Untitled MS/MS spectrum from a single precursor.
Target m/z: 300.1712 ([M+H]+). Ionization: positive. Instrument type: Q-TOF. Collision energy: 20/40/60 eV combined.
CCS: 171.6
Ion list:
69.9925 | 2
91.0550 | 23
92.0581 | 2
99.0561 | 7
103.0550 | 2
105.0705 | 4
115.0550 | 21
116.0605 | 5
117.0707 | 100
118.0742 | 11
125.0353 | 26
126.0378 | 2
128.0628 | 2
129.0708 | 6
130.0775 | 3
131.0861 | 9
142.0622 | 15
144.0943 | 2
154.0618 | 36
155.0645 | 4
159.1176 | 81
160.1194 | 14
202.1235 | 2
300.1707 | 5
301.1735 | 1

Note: [M+H]+ assumed; M = 300.1712 - 1.0073 = 299.1639 Da.
For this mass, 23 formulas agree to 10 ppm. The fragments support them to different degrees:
C17H21N3O2 +1.8 ppm, 92%
C14H22FN3O3 -2.0 ppm, 85%
C10H18FN9O +7.0 ppm, 72%
C14H25N3O2S -9.4 ppm, 86%
Most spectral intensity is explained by C17H21N3O2; it sits at +1.8 ppm with RDBE 9.
Candidate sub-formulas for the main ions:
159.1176 C12H15+, loss of C5H7N3O2
154.0618 C6H8N3O2+, loss of C11H14
142.0622 C5H8N3O2+, loss of C12H14
131.0861 C10H11+, loss of C7H11N3O2
125.0353 C5H5N2O2+, loss of C12H17N
117.0707 C9H9+, loss of C8H13N3O2
115.0550 C9H7+, loss of C8H15N3O2
99.0561 C4H7N2O+, loss of C13H15NO
91.0550 C7H7+, loss of C10H15N3O2; benzyl/tropylium
Candidate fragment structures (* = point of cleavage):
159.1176 *CCC(c1ccccc1)C(*)(C)C
154.0618 *CN(*)C(=O)Nc1cc(C)on1
142.0622 *N(*)C(=O)Nc1cc(C)on1
131.0861 *C(c1ccccc1)C(*)(C)C
Result: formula C17H21N3O2, SMILES Cc1cc(NC(=O)N2CCC(c3ccccc3)C2(C)C)no1
Exact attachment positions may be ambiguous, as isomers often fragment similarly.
